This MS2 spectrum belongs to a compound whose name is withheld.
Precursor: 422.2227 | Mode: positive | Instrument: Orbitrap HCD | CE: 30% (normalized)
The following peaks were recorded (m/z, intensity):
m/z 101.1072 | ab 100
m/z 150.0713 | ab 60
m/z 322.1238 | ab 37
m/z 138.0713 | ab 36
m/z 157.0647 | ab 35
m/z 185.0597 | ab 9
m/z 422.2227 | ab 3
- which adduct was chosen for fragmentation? [M+H]+
- Precursor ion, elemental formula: C25H29FN3O2+
- Main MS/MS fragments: 322.1238 C20H17FNO2+; 150.0713 C9H9FN+; 101.1072 C5H13N2+
- Label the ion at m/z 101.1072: C5H13N2+
- Suggest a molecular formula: C25H28FN3O2
- Detected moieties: amide, tertiary amine, benzene ring, piperazine, aryl fluoride
- Please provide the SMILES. CN1CCN(C(CNC(=O)COc2ccc3ccccc3c2)c2ccc(F)cc2)CC1
